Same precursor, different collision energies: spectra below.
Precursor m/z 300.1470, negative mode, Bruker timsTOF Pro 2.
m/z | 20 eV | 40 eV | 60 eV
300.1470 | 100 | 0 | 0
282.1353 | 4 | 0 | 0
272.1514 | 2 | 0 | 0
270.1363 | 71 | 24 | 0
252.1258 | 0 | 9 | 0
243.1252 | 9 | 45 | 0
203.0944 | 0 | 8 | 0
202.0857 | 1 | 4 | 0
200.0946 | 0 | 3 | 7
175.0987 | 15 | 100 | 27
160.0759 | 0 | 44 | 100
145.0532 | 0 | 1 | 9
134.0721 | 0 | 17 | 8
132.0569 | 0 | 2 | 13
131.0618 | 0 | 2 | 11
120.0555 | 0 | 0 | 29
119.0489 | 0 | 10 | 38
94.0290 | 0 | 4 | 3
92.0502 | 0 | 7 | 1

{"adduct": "[M-H]-", "formula": "C15H19N5O2", "smiles": "Cn1nc(C)c(-c2cc(C(=O)NC3C4COCC43)[nH]n2)c1C"}
